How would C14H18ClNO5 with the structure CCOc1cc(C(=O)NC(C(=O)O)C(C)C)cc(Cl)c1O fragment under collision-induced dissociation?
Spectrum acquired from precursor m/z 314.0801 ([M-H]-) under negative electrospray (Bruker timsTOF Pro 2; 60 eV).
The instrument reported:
mzs = np.array([78.012,89.004,105.021,107.013,109.029,116.070,121.029,134.024,134.061,141.983,142.991,162.069])
intensities = np.array([23,25,20,44,49,31,31,28,21,100,25,19])
ann = ["","C6HO-","","C6H3O2-","C6H5O2-","C5H10NO2-","C7H5O2-","C7H4NO2-","C8H8NO-","C6H3ClO2-","C6H4ClO2-",""]
